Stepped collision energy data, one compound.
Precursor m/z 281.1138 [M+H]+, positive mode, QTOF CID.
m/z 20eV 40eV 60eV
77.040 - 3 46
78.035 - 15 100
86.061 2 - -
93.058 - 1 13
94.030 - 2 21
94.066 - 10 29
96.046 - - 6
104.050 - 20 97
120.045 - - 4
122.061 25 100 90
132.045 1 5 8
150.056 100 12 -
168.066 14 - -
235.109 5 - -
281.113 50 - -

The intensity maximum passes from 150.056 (C8H8NO2+) at low energy to 78.035 (C5H4N+) at high energy.
fragments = 150.056 C8H8NO2+; 122.061 C7H8NO+; 104.050 C7H6N+; 94.066 C6H8N+; 94.030 C5H4NO+; 93.058 C6H7N+; 78.035 C5H4N+
formula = C13H16N2O5
smiles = CCOc1cccnc1C(=O)N1CCOC(C(=O)O)C1
